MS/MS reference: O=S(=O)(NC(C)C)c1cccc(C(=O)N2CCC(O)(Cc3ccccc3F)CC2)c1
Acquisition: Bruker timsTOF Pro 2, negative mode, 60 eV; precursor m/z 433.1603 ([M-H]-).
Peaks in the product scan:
#mass | Abundance | assignment
109.0468 | 1.000 | C7H6F-
118.0650 | 0.112 | C8H8N-
120.0108 | 0.036 | 
122.0278 | 0.080 | C3H8NO2S-
131.0377 | 0.060 | C8H5NO-
141.0001 | 0.058 | 
198.0604 | 0.390 | 
241.0637 | 0.220 | 
241.0739 | 0.031 | 
